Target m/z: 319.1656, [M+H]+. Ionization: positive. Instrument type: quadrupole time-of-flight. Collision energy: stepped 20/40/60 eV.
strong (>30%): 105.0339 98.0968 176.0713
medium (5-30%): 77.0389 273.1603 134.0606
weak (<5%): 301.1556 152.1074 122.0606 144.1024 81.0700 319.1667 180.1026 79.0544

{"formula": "C17H22N2O4", "smiles": "C1(NC(=O)CCNC(=O)c2ccccc2)(C(=O)O)CCCCC1", "name": "1-[3-(phenylformamido)propanamido]cyclohexane-1-carboxylic acid"}
